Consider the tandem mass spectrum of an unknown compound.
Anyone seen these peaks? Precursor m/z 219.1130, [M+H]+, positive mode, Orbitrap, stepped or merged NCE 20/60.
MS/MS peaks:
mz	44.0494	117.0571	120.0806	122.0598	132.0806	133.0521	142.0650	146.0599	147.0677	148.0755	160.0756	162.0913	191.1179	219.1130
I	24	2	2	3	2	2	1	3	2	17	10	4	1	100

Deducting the [M+H]+ adduct from the precursor gives 219.1130 - 1.0073 = 218.1057 Da.
Note: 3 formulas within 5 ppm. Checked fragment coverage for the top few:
C12H14N2O2 +0.9 ppm, 100%
C9H15FN2O3 -4.3 ppm, 33%
C7H15ClN6 +4.8 ppm, 38%
m/z 132.0806 -> C9H10N+ (from C12H14N2O2); no match within C7H15ClN6.
Top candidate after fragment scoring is C12H14N2O2 at +0.9 ppm with RDBE 7.
How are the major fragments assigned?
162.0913 C10H12NO+, loss of C2H3NO
160.0756 C10H10NO+, loss of C2H5NO
148.0755 C9H10NO+, loss of C3H5NO
146.0599 C9H8NO+, loss of C3H7NO
122.0598 C7H8NO+, loss of C5H7NO
44.0494 C2H6N+, loss of C10H9NO2
Fragment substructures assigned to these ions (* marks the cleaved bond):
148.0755 *C1CC(*)c2cccc(=O)n2C1
146.0599 *C1CC(*)c2cccc(=O)n2C1
122.0598 *CC1CC(*)CN(C=O)C1
Final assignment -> N-Formylcytisine, C12H14N2O2, O=CN1CC2CC(C1)c1cccc(=O)n1C2
What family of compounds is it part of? Lupin alkaloids
